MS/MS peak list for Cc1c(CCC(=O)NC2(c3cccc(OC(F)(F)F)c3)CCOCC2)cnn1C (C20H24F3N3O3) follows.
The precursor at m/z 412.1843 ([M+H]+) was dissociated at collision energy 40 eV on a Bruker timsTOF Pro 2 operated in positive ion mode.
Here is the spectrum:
| m/z | rel. int. | ion |
|---|---|---|
| 109.077 | 100 |  |
| 129.071 | 7 |  |
| 141.071 | 8 |  |
| 149.077 | 4 |  |
| 151.087 | 16 |  |
| 168.114 | 45 |  |
| 175.038 | 38 |  |
| 187.038 | 9 |  |
| 189.053 | 18 | C9H8F3O+ |
| 201.053 | 20 | C10H8F3O+ |
| 215.069 | 79 | C11H10F3O+ |
| 217.084 | 3 | C11H12F3O+ |
| 227.069 | 18 | C12H10F3O+ |
| 245.079 | 9 | C12H12F3O2+ |
CCS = 187.2
